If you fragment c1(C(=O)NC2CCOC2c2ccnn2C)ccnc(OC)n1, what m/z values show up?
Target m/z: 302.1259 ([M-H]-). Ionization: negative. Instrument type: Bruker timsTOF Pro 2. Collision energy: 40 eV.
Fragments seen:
77.014=9 = C4HN2-;
109.041=100 = C5H5N2O-;
111.055=10 = C5H7N2O-;
134.038=8;
231.087=8
